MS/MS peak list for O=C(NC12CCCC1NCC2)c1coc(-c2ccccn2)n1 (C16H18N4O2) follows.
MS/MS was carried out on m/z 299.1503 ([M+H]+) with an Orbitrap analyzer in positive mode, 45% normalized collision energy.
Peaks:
strong (>30%): 110.0961
medium (5-30%): 81.0695 190.0611 82.0648 93.0696
weak (<5%): 282.1245 299.1513 69.0696 67.0539
